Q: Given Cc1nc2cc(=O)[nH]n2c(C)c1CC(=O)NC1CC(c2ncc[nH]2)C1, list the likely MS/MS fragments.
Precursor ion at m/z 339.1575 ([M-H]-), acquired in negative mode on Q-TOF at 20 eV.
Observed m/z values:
30-100% | 162.0670; 176.0833; 202.0612; 339.1582
5-30% | 136.0885
Collision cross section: 181.6
